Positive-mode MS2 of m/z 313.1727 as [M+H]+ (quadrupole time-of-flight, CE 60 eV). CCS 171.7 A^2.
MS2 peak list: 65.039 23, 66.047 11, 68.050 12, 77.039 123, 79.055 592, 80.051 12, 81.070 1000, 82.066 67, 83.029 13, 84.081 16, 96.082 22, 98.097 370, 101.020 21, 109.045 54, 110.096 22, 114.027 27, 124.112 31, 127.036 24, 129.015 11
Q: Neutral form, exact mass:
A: 312.1649
Q: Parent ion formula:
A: C16H23F2N2O2+
Q: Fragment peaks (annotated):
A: 124.112 C8H14N+, 109.045 C7H6F+, 98.097 C6H12N+, 82.066 C5H8N+, 81.070 C6H9+, 77.039 C6H5+
Q: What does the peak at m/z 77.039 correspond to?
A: C6H5+
Q: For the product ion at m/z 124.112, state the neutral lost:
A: C8H9F2NO2
Q: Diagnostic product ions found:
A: 109.045 = fluorobenzyl; 77.039 = phenyl
Q: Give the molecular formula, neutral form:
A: C16H22F2N2O2
Q: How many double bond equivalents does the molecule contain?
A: 6
Q: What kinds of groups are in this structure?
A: amide, secondary amine, benzene ring, aryl fluoride
Q: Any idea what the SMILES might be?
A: C1CC(NCCOc2ccc(F)cc2F)CCC1NC(C)=O
